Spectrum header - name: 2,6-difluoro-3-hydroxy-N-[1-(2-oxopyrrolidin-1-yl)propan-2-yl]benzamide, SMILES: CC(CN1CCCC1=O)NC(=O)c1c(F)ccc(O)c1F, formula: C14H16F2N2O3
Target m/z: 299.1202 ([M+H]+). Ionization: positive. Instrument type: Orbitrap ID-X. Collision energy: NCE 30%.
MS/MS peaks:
[126.0913,100] [C7H12NO+] [125.1073,17] [C7H13N2+] [214.0677,15] [C10H10F2NO2+] [157.0097,5] [C7H3F2O2+]
